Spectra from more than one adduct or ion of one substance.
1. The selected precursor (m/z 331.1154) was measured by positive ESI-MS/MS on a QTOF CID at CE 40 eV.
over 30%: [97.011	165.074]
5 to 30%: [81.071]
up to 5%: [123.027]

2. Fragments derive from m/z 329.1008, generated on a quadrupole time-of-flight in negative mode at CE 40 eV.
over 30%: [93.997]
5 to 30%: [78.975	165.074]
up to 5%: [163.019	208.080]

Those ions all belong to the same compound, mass 330.1081 from 331.1154 as [M+H]+, 330.1081 from 329.1008 as [M-H]-.
formula	C14H22N2O3S2
fragments	from the [M+H]+ precursor, 165.074 C10H13S+, 123.027 C7H7S+, 97.011 C5H5S+, 81.071 C6H9+
smiles	CS(=O)(=O)NCCNC(=O)C1(c2cccs2)CCCCC1
